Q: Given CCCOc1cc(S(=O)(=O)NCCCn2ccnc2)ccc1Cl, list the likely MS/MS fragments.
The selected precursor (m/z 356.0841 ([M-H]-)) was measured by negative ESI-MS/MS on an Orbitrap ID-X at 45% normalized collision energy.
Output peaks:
356.084 10 C15H19ClN3O3S-
249.067 9
217.968 100 C7H5ClNO3S-
189.949 52
154.006 40
141.982 19
67.030 71 C3H3N2-
64.970 23 HO2S-
